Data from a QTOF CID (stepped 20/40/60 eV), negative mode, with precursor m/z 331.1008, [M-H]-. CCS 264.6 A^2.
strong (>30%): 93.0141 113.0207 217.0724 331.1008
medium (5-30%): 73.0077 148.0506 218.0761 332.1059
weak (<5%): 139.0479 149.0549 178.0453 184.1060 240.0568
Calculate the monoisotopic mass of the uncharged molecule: 332.1085
Formula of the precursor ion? C16H13F2N4O2-
List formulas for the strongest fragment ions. 217.0724 C10H9N4O2-, 148.0506 C7H6N3O-, 113.0207 C6H3F2-, 93.0141 C6H2F-, 73.0077 C6H-
Q: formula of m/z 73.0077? C6H-
Mass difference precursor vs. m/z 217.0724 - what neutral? C6H4F2
Neutral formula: C16H14F2N4O2
Anyone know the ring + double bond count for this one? 11
Groups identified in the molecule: amide, lactam, aniline nitrogen, benzene ring, pyridine, piperazine, aryl fluoride
Structure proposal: O=C1CN(c2ccc(NC(=O)c3cc(F)ccc3F)cn2)CCN1
